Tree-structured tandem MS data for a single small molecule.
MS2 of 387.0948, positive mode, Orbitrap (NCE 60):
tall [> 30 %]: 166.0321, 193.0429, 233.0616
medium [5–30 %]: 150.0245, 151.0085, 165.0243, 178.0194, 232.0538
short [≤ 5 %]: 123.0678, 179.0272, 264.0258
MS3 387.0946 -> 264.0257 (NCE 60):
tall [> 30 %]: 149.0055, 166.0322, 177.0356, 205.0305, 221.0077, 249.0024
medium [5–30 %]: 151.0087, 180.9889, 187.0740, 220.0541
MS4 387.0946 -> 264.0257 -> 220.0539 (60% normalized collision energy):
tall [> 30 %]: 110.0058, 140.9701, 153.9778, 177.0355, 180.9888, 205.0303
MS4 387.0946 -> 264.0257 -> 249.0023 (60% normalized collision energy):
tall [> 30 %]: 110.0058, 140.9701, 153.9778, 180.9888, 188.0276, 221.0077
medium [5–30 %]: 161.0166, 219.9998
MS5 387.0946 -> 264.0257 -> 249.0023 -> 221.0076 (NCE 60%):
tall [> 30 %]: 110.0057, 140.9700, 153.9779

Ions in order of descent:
C18H19N4O2S2+ -(C7H9NO)-> C11H10N3OS2+ -(CS)-> C10H10N3OS+
C18H19N4O2S2+ -(C7H9NO)-> C11H10N3OS2+ -(CH3)-> C10H7N3OS2+ -(CO)-> C9H7N3S2+
Question: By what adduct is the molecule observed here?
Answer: [M+H]+
Question: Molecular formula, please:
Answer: C18H18N4O2S2
Question: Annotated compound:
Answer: 7-methoxy-3-[2-(7-methoxy-2H-1,4-benzothiazin-3-yl)hydrazino]-2H-1,4-benzothiazine
Question: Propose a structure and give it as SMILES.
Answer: COc1ccc2c(c1)SCC(NNC1=Nc3ccc(OC)cc3SC1)=N2
